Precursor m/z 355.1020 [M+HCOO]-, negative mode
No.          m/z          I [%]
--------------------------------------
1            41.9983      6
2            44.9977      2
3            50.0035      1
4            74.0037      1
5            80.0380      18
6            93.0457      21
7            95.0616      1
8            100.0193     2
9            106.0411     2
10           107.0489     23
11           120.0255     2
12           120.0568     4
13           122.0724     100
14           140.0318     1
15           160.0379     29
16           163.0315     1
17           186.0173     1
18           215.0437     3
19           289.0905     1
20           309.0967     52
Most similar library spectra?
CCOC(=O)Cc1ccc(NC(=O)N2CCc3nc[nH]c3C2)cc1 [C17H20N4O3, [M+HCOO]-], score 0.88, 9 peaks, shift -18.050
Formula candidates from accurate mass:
C14H21F3S2 (+0.4 ppm), C14H13F3N4O (-1.1 ppm), C9H19FN6OS2 (-2.5 ppm), C11H23ClN4S2 (-4.7 ppm); 25 CHNOPSFCl formulas within 5 ppm
Q: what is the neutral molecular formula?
C14H13F3N4O
Q: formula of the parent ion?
C15H14F3N4O3-
MS2 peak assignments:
309.0967 C14H12F3N4O-; 160.0379 C7H5F3N-; 122.0724 C6H8N3-; 107.0489 C5H5N3-; 93.0457 C5H5N2-
In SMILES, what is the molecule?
O=C(Nc1ccccc1C(F)(F)F)N1CCc2nc[nH]c2C1
What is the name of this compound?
N-[2-(TRIFLUOROMETHYL)PHENYL]-1H,4H,5H,6H,7H-IMIDAZO[4,5-C]PYRIDINE-5-CARBOXAMIDE
Which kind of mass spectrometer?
Orbitrap ID-X, MSn scans merged into one pseudo-MS2
Which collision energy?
merged NCE 15/20/40/60
